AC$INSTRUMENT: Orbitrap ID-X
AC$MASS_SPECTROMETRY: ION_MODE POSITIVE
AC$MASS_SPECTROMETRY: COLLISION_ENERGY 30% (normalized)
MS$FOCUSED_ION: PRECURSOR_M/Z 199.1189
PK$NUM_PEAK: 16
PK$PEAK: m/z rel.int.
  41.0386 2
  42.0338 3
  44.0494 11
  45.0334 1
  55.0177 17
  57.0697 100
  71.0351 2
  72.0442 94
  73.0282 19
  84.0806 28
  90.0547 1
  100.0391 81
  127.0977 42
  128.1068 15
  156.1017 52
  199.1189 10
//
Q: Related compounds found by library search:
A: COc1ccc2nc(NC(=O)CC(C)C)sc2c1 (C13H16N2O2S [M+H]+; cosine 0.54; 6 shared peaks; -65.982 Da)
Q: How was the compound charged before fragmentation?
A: [M+H]+
Q: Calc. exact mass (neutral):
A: 198.1117
Q: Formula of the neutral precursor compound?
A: C8H14N4O2
Q: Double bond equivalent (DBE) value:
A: 4
Q: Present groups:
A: carboxylic acid
Q: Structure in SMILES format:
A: CC(C(=O)O)n1nnnc1C(C)(C)C
